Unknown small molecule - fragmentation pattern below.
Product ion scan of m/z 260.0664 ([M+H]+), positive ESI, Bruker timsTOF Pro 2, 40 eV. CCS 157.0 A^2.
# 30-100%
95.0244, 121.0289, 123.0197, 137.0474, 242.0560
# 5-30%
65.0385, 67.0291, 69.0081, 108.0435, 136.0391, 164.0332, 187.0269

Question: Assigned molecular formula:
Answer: C12H9N3O4
Question: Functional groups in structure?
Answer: amide; benzene ring
Question: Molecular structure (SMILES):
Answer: O=C(Nc1ccc2c(c1)OCO2)c1ccc(=O)[nH]n1
